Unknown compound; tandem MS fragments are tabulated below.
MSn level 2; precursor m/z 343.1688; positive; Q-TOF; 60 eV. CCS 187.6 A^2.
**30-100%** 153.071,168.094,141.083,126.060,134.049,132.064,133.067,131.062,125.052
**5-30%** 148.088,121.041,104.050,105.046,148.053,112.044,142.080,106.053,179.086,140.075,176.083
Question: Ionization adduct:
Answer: [M+H]+
Question: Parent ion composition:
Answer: C17H20FN6O+
Question: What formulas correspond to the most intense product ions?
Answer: 176.083 C9H10N3O+; 168.094 C8H11FN3+; 148.053 C7H6N3O+; 126.060 C6H7FN2+; 125.052 C6H6FN2+; 112.044 C5H5FN2+
Question: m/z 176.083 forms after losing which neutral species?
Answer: C8H10FN3
Question: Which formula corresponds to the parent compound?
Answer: C17H19FN6O
Question: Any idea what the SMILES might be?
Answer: CCc1ncnc(N2CCN(c3cccc4[nH]c(=O)[nH]c34)CC2)c1F
